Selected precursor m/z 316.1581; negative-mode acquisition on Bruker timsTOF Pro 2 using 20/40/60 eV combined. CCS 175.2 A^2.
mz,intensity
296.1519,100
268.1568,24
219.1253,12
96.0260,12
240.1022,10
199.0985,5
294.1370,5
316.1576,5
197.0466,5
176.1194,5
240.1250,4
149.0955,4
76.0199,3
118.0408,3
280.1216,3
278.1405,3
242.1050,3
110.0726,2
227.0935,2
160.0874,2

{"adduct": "[M-H]-", "formula": "C16H20FN5O", "groups": "amide; pyridine; piperidine; aryl fluoride", "smiles": "CC(C)c1nc(C2CCCCN2C(=O)c2ccncc2F)n[nH]1"}
